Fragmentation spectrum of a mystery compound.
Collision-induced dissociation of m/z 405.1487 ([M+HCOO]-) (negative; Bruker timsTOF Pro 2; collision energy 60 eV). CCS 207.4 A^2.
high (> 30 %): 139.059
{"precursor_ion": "C20H25N2O5S-", "formula": "C19H24N2O3S", "rdbe": "9", "groups": "amide, piperidine, furan, thiophene", "smiles": "CC(C)(C)c1ccc(C(=O)NC2CCN(C(=O)c3ccoc3)CC2)s1"}
